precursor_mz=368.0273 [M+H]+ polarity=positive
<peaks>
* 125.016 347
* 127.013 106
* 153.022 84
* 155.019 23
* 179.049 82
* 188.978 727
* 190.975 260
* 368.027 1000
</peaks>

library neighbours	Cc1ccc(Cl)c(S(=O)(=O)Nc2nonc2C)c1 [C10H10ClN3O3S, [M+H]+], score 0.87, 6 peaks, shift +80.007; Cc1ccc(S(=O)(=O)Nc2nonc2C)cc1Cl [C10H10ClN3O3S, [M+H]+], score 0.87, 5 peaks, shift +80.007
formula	C15H11ClFN3O3S
fragments	188.978 C7H6ClO2S+; 125.016 C7H6Cl+
diagnostic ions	125.016 = chlorobenzyl
groups	sulfonamide; benzene ring; aryl fluoride; aryl chloride
smiles	Cc1ccc(S(=O)(=O)Nc2nnc(-c3ccc(F)cc3)o2)cc1Cl
instrument	Bruker timsTOF Pro 2
collision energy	20 eV
ccs	183.5
